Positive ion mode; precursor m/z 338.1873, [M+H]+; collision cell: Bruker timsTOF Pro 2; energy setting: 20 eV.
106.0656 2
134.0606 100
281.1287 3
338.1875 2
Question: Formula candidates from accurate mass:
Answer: C15H26F3N3S (+0.2 ppm), C20H23N3O2 (+3.0 ppm), C15H29FNO4P (-5.3 ppm); 29 CHNOPSFCl formulas within 10 ppm
Question: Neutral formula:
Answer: C20H23N3O2
Question: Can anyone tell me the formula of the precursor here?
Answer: C20H24N3O2+
Question: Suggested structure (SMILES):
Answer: c1cccnc1CCC(=O)NC(Cc1ccccc1)C(=O)NC1CC1
